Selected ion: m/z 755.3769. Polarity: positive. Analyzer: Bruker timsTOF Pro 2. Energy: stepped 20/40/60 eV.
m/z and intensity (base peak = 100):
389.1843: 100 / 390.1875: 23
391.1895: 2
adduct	[2M+Na]+
formula	C22H26N2O3
fragments	389.1843 C22H26N2NaO3+
